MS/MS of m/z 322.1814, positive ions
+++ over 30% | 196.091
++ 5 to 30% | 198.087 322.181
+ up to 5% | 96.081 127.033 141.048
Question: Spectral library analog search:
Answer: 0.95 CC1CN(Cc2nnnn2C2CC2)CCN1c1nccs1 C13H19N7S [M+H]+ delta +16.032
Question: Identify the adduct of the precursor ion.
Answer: [M+H]+
Question: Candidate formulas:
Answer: C15H29Cl2N3 (+0.8 ppm), C14H23N7S (+1.7 ppm), C16H21F2N5 (-7.4 ppm); 21 CHNOPSFCl formulas within 10 ppm
Question: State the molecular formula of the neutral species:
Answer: C14H23N7S
Question: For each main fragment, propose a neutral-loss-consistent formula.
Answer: 196.091 C9H14N3S+; 96.081 C6H10N+
Question: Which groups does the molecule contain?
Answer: tertiary amine; piperazine; thiazole
Question: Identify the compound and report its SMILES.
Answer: CCCCn1nnnc1CN1CCN(c2nccs2)C(C)C1
Question: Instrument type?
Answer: Bruker timsTOF Pro 2
Question: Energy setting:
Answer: 20 eV
Question: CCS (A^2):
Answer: 174.4
